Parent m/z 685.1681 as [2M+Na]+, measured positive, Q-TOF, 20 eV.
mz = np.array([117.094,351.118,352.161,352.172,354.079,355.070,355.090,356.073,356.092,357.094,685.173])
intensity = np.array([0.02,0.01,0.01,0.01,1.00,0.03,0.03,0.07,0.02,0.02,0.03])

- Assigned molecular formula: C14H18FNO5S
- Precursor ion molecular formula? C28H36F2N2NaO10S2+
- IHD? 6
- Candidate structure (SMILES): COCC1(C(=O)O)CCCN1S(=O)(=O)c1cccc(C)c1F
